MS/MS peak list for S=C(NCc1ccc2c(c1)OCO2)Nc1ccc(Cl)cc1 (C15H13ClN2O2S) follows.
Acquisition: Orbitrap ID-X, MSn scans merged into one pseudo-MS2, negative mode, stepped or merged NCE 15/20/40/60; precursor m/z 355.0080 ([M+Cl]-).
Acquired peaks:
(57.9756, 5) "CNS-"
(126.0114, 43) "C6H5ClN-"
(131.0376, 2)
(159.0325, 4)
(192.0122, 17) "C9H6NO2S-"
(319.0312, 100) "C15H12ClN2O2S-"
